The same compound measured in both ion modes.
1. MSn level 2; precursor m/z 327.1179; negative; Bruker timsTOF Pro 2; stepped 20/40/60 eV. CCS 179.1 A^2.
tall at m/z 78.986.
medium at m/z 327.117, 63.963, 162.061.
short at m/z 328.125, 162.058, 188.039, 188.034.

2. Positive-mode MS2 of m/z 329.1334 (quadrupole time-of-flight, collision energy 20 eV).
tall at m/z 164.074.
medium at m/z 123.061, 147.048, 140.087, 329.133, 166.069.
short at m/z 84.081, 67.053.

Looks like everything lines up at 328.1252 from 327.1179 as [M-H]-, 328.1261 from 329.1334 as [M+H]+ neutral.
1. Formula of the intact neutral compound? C15H21FN2O3S
2. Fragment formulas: from the [M-H]- precursor, 162.061 C6H12NO2S-; 78.986 CH3O2S-; 63.963 O2S-
3. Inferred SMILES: c1c(CNC(=O)NCC2(CS(C)(=O)=O)CC2)ccc(C)c1F
